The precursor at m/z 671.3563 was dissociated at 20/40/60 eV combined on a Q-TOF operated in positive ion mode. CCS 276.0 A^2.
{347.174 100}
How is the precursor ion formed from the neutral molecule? [2M+Na]+. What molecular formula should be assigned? C20H24N2O2.
